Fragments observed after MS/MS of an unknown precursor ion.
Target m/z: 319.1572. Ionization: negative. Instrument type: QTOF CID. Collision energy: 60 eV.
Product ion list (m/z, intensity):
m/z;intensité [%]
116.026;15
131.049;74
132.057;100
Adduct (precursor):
[M-H]-
Theoretical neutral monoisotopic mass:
320.1637
Annotate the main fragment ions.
132.057 C7H6N3-, 131.049 C9H7O-, 116.026 C6H2N3-
Identify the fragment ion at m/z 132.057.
C7H6N3-
What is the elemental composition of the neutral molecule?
C19H20N4O
Proposed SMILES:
Cc1nc2c(C(=O)NCC3(c4ccccc4)CCC3)ccnc2[nH]1
Identify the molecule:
2-methyl-N-[(1-phenylcyclobutyl)methyl]-3H-imidazo[4,5-b]pyridine-7-carboxamide
